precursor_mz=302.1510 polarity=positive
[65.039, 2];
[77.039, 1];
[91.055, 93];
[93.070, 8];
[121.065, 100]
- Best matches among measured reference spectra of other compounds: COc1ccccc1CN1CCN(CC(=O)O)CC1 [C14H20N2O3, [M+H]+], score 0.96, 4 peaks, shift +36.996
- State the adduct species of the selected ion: [M+H]+
- Predicted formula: C16H19N3O3
- formula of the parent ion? C16H20N3O3+
- Characteristic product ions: 91.055 = benzyl/tropylium
- Rings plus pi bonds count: 9
- Groups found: amide, alcohol, methoxy, benzene ring
- Translate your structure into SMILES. c1(OC)ccccc1CN(CCO)C(=O)c1ccc(C)nn1
- Instrument: Bruker timsTOF Pro 2
- Collision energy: 20/40/60 eV combined
- Collision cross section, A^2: 169.3
